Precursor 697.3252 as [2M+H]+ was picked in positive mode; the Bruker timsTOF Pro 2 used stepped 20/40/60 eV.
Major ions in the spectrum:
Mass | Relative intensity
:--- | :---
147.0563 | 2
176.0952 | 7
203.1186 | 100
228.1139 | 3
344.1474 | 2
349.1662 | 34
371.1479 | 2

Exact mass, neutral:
348.1586
Q: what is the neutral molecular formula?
C20H20N4O2
Translate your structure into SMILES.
CC(=O)N1CCc2cc(NC(C)c3nnc(-c4ccccc4)o3)ccc21
Name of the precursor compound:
1-(5-{[1-(5-phenyl-1,3,4-oxadiazol-2-yl)ethyl]amino}-2,3-dihydro-1H-indol-1-yl)ethan-1-one
